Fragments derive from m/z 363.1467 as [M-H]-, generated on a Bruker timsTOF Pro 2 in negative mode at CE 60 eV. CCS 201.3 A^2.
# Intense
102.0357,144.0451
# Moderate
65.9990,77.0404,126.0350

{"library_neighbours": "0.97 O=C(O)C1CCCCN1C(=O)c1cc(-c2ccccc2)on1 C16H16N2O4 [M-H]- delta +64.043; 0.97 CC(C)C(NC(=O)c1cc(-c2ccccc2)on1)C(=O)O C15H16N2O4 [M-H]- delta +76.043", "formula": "C20H20N4O3", "fragments": "144.0451 C9H6NO-; 126.0350 C9H4N-; 102.0357 C7H4N-; 77.0404 C6H5-; 65.9990 C3NO-", "smiles": "O=C(NCc1cc(-c2ccccc2)on1)c1ccc(N2CCOCC2)nc1"}
